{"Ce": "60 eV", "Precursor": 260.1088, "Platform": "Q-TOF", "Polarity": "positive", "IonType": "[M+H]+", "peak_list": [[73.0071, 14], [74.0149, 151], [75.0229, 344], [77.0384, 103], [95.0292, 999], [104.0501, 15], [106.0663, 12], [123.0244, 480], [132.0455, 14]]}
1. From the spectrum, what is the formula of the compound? C15H14FNO2
2. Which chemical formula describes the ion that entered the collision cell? C15H15FNO2+
3. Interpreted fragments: 123.0244 C7H4FO+, 95.0292 C6H4F+, 75.0229 C6H3+
4. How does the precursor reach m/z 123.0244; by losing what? C8H11NO
5. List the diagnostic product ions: 77.0384 = phenyl
6. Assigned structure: COCc1ccc(NC(=O)c2ccccc2F)cc1
